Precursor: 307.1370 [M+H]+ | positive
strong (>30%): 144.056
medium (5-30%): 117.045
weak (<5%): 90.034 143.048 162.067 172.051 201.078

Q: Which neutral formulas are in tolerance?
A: C15H16F2N4O (+1.7 ppm), C14H21ClF2N2O (-4.3 ppm), C8H13F3N10 (+6.7 ppm); 34 CHNOPSFCl formulas within 10 ppm
Q: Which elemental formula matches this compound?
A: C15H16F2N4O
Q: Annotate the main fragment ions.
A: 172.051 C9H6N3O+; 117.045 C7H5N2+
Q: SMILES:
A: CC1CN(C(=O)c2cccc(-n3cccn3)n2)CCC1(F)F
Q: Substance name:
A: 2-(4,4-difluoro-3-methylpiperidine-1-carbonyl)-6-(1H-pyrazol-1-yl)pyridine
Q: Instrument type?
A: Bruker timsTOF Pro 2
Q: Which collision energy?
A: 40 eV
Q: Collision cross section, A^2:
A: 169.2
